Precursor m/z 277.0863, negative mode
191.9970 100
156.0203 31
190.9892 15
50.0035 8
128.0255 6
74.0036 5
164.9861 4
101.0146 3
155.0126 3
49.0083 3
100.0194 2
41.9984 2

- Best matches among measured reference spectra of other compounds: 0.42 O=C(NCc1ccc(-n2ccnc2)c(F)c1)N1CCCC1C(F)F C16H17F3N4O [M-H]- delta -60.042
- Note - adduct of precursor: [M-H]-
- What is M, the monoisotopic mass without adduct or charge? 278.0934
- Which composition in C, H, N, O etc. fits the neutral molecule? C13H15ClN4O
- Substructures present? urea; benzene ring; pyrazole; aryl chloride
- What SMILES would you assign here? CN(CC1CC1)C(=O)Nc1ccc(Cl)c2cn[nH]c12
- Which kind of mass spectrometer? Orbitrap ID-X, MSn scans merged into one pseudo-MS2
- Energy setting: NCE 15/20/40/60 merged
